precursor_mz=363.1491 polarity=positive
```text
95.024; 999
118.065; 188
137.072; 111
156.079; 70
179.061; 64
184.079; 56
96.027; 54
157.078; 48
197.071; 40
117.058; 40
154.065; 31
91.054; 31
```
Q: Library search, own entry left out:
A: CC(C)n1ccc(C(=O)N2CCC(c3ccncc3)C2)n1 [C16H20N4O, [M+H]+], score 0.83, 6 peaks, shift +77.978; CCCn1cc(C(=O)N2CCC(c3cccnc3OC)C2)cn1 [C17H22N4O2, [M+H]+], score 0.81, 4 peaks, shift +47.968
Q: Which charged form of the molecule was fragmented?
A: [M+H]+
Q: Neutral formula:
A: C17H22N4O3S
Q: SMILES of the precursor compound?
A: CCNS(=O)(=O)c1ccc2c(c1)N(C(=O)c1cnn(C(C)C)c1)CC2
Q: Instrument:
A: Bruker timsTOF Pro 2
Q: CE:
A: 60 eV
Q: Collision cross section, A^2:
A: 185.5
